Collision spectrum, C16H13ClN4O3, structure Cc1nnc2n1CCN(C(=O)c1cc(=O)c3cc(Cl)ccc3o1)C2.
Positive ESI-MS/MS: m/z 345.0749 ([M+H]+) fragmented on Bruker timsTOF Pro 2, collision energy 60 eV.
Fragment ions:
84.0550,0.036[C3H6N3+] 94.0293,0.133 95.0133,0.050 96.0565,0.165[C4H6N3+] 110.0700,0.036[C5H8N3+] 123.0000,1.000 135.0000,0.040[C8H4Cl+] 137.0821,0.063[C6H9N4+] 154.9897,0.089 162.0550,0.659 179.9976,0.036 189.0650,0.100 195.0215,0.308 205.0053,0.047 207.0220,0.053 222.0342,0.044[C11H9ClNO2+]
CCS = 187.7
